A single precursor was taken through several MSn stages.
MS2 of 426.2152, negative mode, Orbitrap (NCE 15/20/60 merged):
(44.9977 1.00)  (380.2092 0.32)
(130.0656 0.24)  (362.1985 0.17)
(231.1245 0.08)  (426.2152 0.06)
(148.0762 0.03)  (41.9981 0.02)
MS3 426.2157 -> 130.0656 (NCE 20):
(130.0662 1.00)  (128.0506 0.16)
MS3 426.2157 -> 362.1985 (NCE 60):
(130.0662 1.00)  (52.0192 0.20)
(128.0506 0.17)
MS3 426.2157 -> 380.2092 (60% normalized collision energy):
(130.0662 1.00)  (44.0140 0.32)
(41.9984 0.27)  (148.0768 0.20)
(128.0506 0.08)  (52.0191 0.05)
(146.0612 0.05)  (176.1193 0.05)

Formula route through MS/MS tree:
C22H28N5O4- -(C13H20N4O4)-> C9H8N-
C22H28N5O4- -(CH4O3)-> C21H24N5O-
C22H28N5O4- -(CH2O2)-> C21H26N5O2-
Question: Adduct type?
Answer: [M+HCOO]-
Question: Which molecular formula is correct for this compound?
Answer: C21H27N5O2
Question: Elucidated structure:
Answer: CN1CCN(c2ccc(CNC(=O)NC3c4ccccc4CC3O)cn2)CC1
